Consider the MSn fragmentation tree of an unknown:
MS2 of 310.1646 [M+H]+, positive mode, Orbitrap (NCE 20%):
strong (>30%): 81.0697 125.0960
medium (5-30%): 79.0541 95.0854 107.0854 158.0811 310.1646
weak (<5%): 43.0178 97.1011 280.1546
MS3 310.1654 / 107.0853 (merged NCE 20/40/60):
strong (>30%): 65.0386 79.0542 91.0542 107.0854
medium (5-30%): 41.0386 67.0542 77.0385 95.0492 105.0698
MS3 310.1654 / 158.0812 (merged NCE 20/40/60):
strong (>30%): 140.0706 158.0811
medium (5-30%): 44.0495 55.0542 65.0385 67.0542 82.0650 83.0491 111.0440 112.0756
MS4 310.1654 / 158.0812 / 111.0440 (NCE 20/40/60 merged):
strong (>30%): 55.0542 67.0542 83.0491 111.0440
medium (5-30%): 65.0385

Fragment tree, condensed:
C16H24NO5+, minus C8H13NO5 gives C8H11+
C16H24NO5+, minus C9H12O2 gives C7H12NO3+, minus CH5NO gives C6H7O2+
formula	C16H23NO5
smiles	O=C(O)C12COCC1CN(C(=O)C1(C3CC3)CCOCC1)C2
name	rac-(3aR,6aR)-5-(4-cyclopropyloxane-4-carbonyl)-hexahydro-1H-furo[3,4-c]pyrrole-3a-carboxylic acid
